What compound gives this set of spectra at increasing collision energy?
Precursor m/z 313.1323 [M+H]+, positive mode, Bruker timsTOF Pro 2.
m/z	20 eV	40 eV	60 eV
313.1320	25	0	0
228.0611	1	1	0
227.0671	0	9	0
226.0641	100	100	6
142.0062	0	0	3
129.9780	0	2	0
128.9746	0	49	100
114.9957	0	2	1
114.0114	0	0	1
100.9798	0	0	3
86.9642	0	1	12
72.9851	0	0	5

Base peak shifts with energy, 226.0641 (C11H13ClNO2+) first, then 128.9746 (C5H2ClO2+) at the top of the ramp.
Which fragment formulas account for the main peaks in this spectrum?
226.0641 C11H13ClNO2+; 128.9746 C5H2ClO2+
Candidate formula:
C15H21ClN2O3
What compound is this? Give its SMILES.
O=C(c1ccoc1Cl)N1CCCCC1CN1CCOCC1
